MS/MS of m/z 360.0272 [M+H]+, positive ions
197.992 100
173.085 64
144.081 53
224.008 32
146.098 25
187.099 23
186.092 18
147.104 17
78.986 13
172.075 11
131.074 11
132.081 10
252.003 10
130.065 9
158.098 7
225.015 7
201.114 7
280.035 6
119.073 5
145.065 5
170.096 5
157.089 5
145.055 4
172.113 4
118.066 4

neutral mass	359.0191
formula	C14H18BrNO3S
fragments	197.992 C8H9BrN+, 173.085 C11H11NO+, 144.081 C10H10N+
groups	amide, sulfone, benzene ring, aryl bromide
smiles	Cc1c(Br)ccc2c1N(C(=O)C(C)S(C)(=O)=O)CCC2
instrument	Bruker timsTOF Pro 2
collision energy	60 eV
ccs	167.5
